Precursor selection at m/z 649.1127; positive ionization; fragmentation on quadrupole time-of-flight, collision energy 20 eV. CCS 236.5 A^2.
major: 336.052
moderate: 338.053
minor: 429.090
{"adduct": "[2M+Na]+", "formula": "C13H15NO6S", "precursor_ion": "C26H30N2NaO12S2+"}
